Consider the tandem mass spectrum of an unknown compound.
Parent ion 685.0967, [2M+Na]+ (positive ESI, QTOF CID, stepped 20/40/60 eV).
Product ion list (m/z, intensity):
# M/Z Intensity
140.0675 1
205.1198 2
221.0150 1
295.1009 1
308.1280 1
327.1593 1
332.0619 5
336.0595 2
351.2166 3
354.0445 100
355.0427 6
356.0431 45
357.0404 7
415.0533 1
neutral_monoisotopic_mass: 331.0546. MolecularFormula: C16H14ClN3OS. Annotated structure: Cc1cc(NC(=O)c2sccc2C)n(-c2cccc(Cl)c2)n1. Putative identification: N-[1-(3-chlorophenyl)-3-methyl-1H-pyrazol-5-yl]-3-methylthiophene-2-carboxamide.
